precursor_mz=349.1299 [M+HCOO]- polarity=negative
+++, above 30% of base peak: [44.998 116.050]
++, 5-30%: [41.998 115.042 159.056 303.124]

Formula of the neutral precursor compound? C18H16N4O. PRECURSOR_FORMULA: C19H17N4O3-. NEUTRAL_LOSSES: CH2O2 (formic acid from the adduct) to 303.124. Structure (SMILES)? Cn1cnc2cc(CNC(=O)c3ccc4cc[nH]c4c3)ccc21. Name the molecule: N-[(1-METHYL-1H-1,3-BENZODIAZOL-5-YL)METHYL]-1H-INDOLE-6-CARBOXAMIDE. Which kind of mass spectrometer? Orbitrap ID-X. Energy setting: 60% (normalized).
